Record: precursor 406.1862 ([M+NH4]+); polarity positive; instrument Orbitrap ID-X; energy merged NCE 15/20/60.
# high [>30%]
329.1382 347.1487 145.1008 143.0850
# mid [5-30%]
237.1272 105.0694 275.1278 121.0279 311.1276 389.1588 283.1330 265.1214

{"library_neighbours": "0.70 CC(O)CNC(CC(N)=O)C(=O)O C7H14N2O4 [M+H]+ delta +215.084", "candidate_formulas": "C21H24O7 (+0.4 ppm), C22H23ClF2N2 (+1.5 ppm), C15H25N4O6P (+3.1 ppm); 60 CHNOPSFCl formulas within 5 ppm", "formula": "C21H24O7", "precursor_ion": "C21H28NO7+", "rdbe": "10", "np_class": "Terpenoids / Diterpenoids", "name": "8-epidiosbulbin E acetate", "smiles": "CC(=O)OC1CC2C(=O)OC(c3ccoc3)CC2(C)C2CC3CC(C(=O)O3)C12", "reported_from": "Dioscorea bulbifera"}
